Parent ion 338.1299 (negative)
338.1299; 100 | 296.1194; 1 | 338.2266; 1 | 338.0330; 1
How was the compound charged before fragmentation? [M-H]-. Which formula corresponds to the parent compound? C22H17N3O. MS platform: Orbitrap ID-X. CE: NCE 20%.
